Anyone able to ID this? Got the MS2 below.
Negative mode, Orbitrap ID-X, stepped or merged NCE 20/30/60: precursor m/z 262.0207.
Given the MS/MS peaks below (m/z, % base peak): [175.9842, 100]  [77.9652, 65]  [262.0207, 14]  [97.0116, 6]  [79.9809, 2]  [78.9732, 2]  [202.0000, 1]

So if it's [M-H]-, the molecule itself is 262.0207 + 1.0073 = 263.0280 Da.
Formula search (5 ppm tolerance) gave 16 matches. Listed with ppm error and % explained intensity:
C8H9NO9 +0.9 ppm, 58%
C10H6FN5OS +1.0 ppm, 61%
C6H11F2NO6S +1.8 ppm, 100%
C9H13NO4S2 -2.4 ppm, 100%
C7H7F2N5O2S -3.3 ppm, 100%
Rather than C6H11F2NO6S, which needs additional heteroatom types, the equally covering C9H13NO4S2 is selected (-2.4 ppm, RDBE 4).
Given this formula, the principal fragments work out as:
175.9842 C5H6NO2S2-, loss of C4H6O2
97.0116 C5H5S-, loss of C4H7NO4S
77.9652 NO2S-, loss of C9H12O2S
Q: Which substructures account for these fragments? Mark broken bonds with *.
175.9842 *NS(=O)(=O)c1sccc1C
97.0116 *c1sccc1C
77.9652 *NS(*)(=O)=O
Formula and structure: C9H13NO4S2; Cc1ccsc1S(=O)(=O)NC(C)CC(=O)O
